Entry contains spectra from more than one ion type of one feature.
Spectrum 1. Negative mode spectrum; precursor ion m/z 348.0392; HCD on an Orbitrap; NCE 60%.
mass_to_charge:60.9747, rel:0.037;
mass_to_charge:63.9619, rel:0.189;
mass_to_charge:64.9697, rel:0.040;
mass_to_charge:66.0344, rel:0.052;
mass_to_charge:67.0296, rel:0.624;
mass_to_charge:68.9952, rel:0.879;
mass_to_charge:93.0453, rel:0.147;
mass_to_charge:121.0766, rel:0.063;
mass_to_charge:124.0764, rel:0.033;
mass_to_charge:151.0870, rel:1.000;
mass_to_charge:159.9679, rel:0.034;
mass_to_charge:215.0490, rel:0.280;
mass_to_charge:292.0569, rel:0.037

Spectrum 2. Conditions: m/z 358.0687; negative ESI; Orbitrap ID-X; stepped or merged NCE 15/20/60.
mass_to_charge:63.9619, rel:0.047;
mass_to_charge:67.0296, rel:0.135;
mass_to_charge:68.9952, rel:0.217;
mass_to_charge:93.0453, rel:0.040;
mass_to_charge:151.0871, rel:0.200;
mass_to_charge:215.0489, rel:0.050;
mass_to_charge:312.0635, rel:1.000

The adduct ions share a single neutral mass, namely 313.0698 from 348.0392 as [M+Cl]-; 313.0705 from 358.0687 as [M+HCOO]-.
{"formula": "C10H14F3N3O3S", "fragments": "from the [M+Cl]- precursor, 215.0490 C8H11N2O3S-, 151.0870 C8H11N2O-, 68.9952 CF3-, 67.0296 C3H3N2-, 63.9619 O2S-", "smiles": "O=S(=O)(NCC(F)(F)F)c1cnn(C2CCOCC2)c1"}
